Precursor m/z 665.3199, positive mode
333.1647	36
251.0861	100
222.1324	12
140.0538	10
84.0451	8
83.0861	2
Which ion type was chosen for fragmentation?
[2M+H]+
Computed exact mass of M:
332.1558
Composition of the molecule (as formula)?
C18H24N2O2S
Proposed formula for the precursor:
C36H49N4O4S2+
Which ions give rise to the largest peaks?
222.1324 C13H20NS+; 140.0538 C7H10NS+; 84.0451 C4H6NO+
SMILES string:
Cc1cc(SC2CCCCC2)ccc1NC(=O)C1CCC(=O)N1
Which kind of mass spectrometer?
Bruker timsTOF Pro 2
Which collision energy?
40 eV
Collision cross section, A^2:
261.9
